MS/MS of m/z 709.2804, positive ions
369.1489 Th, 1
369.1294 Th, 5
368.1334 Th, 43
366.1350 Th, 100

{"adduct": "[2M+Na]+", "neutral_mass": "343.1451", "formula": "C19H22ClN3O", "instrument": "Bruker timsTOF Pro 2", "collision_energy": "20 eV", "ccs": "261.4"}
